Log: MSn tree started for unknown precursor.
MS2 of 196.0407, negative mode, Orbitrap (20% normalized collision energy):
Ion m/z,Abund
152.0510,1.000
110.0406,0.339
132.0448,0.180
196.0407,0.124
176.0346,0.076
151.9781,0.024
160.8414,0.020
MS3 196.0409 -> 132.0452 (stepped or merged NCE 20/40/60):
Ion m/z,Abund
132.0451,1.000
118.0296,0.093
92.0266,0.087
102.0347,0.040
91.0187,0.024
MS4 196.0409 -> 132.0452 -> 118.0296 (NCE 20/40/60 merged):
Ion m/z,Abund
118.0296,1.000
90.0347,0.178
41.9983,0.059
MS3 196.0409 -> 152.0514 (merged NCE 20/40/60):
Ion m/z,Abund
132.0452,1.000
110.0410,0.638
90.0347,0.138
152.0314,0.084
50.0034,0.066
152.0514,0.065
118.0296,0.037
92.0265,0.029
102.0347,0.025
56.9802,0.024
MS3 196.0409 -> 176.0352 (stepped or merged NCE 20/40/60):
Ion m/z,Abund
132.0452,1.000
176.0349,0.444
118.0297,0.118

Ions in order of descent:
C9H7FNO3- -(CHFO2)-> C8H6NO- -(CH2)-> C7H4NO-
C9H7FNO3- -(CO2)-> C8H7FNO-
C9H7FNO3- -(FH)-> C9H6NO3-
1. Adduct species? [M-H]-
2. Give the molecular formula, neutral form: C9H8FNO3
3. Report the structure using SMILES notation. CC(=O)Nc1cc(C(=O)O)ccc1F
4. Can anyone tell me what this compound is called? 3-acetamido-4-fluorobenzoic acid
